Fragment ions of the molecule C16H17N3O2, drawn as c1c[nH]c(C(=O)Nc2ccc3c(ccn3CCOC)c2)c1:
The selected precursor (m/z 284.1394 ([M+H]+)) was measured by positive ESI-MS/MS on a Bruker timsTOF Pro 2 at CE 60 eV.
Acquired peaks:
94.0288/34
104.0496/16
106.0651/10
115.0546/43
117.0576/40
130.0656/19
131.0627/42
132.0687/100
141.0577/10
142.0653/25
143.0696/30
144.0686/23
157.0763/11
158.0842/31
159.0911/22
CCS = 170.5
